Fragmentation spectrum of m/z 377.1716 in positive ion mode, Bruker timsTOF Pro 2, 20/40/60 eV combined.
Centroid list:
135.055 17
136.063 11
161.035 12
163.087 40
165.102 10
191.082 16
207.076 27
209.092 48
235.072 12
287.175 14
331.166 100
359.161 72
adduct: [M+H]+
formula: C19H24N2O6
smiles: c1c(NC(=O)CC2(C(=O)O)CCCCC2)ccc(N2CCOC2=O)c1OC
